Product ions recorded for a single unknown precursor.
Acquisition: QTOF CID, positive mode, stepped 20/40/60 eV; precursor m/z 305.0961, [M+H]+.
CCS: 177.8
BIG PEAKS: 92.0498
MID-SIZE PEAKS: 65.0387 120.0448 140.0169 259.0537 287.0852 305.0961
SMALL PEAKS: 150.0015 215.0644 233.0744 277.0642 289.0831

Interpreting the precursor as [M+H]+ gives M = 305.0961 - 1.0073, i.e. 304.0888 Da.
Mass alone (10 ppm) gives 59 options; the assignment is C15H16N2O3S, error +2.2 ppm, RDBE 9.
How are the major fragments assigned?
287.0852 C15H15N2O2S+, loss of water (H2O)
259.0537 C13H11N2O2S+, loss of ethanol (C2H6O)
140.0169 C6H6NOS+, loss of C9H11NO2
120.0448 C7H6NO+, loss of C8H11NO2S
92.0498 C6H6N+, loss of C9H11NO3S
Suggested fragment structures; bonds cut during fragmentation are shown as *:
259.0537 *C(=O)c1sc(NC(=O)c2cccc(C)n2)cc1C
120.0448 *C(=O)c1cccc(C)n1
92.0498 *c1cccc(C)n1
This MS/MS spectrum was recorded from CCOC(=O)c1sc(NC(=O)c2cccc(C)n2)cc1C, which has the formula C15H16N2O3S.
